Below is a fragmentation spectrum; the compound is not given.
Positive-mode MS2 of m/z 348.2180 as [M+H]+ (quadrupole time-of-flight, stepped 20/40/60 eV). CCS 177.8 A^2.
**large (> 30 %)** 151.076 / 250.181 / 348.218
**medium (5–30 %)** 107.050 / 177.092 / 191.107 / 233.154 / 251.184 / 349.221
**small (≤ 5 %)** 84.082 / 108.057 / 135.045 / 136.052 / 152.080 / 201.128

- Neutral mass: 347.2097
- What's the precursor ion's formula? C20H30NO4+
- What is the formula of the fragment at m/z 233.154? C15H21O2+
- Signature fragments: 107.050 = hydroxybenzyl, 84.082 = tetrahydropyridinium (piperidine type)
- Based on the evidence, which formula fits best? C20H29NO4
- Suggested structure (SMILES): COc1ccc(CCC2CCCCN2C(=O)C2CCOC2)cc1OC
- Identified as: 2-[2-(3,4-dimethoxyphenyl)ethyl]-1-(oxolane-3-carbonyl)piperidine
